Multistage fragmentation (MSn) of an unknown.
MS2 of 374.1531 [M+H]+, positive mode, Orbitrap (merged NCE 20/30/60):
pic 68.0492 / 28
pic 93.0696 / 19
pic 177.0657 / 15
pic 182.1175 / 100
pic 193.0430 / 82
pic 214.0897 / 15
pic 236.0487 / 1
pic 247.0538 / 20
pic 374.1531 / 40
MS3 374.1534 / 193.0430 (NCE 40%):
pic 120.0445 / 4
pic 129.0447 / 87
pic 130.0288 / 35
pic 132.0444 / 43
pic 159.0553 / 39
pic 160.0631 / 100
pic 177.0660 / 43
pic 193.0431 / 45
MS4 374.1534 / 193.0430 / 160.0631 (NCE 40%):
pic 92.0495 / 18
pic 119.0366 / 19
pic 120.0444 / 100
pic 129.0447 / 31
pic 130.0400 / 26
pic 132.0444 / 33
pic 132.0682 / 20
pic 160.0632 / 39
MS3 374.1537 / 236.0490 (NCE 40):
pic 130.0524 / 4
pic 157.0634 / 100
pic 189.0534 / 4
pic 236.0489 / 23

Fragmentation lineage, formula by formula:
C19H24N3O3S+, minus C10H15NO2 gives C9H9N2OS+, minus HS gives C9H8N2O+
State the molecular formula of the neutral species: C19H23N3O3S
Structure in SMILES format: O=C(CCSCc1nc(=O)c2ccccc2[nH]1)N1C2CCC1CC(O)C2
